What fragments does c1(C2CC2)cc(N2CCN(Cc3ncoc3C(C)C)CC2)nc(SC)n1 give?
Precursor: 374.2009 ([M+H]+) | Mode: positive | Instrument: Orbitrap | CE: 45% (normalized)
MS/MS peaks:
| m/z | RA | annotation |
| ---: | ---: | ---: |
| 69.0697 | 47 | C5H9+ |
| 79.0540 | 49 |  |
| 82.0285 | 154 | C4H4NO+ |
| 96.0442 | 76 | C5H6NO+ |
| 96.0806 | 91 | C6H10N+ |
| 97.0646 | 75 |  |
| 124.0755 | 999 | C7H10NO+ |
| 208.0903 | 541 | C10H14N3S+ |
| 234.1060 | 96 | C12H16N3S+ |
| 249.1168 | 65 | C12H17N4S+ |
| 251.1325 | 501 | C12H19N4S+ |
| 374.2007 | 131 | C19H28N5OS+ |
